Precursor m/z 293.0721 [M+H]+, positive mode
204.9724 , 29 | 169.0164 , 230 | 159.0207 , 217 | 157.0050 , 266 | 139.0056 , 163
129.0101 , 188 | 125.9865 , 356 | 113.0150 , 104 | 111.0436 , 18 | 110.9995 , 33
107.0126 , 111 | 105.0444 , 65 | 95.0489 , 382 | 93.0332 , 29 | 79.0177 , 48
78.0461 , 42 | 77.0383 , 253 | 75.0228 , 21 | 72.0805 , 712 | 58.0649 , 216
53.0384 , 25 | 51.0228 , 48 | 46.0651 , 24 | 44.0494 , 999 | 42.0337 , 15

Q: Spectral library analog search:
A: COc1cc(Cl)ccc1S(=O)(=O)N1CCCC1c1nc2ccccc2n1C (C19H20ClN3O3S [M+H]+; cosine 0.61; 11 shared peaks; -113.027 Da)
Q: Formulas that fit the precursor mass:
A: C11H17ClN2O3S (-0.1 ppm), C7H15F3N4OS2 (+3.0 ppm), C12H9F5N2O (+4.5 ppm); 30 CHNOPSFCl formulas within 5 ppm
Q: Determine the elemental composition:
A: C11H17ClN2O3S
Q: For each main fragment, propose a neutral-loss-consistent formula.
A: 125.9865 C6H3ClO+, 77.0383 C6H5+, 72.0805 C4H10N+, 58.0649 C3H8N+, 44.0494 C2H6N+
Q: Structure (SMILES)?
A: CCNCCNS(=O)(=O)c1ccc(OC)c(Cl)c1
Q: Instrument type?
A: Orbitrap ID-X
Q: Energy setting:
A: 60% (normalized)
